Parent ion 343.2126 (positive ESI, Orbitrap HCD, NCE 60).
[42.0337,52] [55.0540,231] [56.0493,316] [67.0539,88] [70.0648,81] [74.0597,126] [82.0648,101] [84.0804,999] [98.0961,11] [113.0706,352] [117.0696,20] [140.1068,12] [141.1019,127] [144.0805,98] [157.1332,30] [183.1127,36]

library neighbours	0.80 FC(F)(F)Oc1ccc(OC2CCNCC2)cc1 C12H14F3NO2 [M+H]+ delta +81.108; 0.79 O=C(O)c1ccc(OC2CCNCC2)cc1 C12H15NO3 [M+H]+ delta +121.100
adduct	[M+H]+
neutral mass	342.2056
formula	C19H26N4O2
fragments	141.1019 C7H13N2O+, 113.0706 C5H9N2O+, 84.0804 C5H10N+, 56.0493 C3H6N+, 55.0540 C4H7+
smiles	CC(=O)N(C)C1CCN(C(=O)NCCc2cccc3[nH]ccc23)CC1
